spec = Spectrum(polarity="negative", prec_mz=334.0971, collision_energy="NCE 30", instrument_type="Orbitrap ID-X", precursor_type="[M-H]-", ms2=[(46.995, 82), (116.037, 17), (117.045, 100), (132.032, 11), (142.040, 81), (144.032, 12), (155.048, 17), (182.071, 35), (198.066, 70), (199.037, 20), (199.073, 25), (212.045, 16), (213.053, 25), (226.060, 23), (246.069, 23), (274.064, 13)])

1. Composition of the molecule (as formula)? C14H17N5O3S
2. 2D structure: COC(=O)C(CCSC)NC(=O)c1cccc(-n2cnnn2)c1
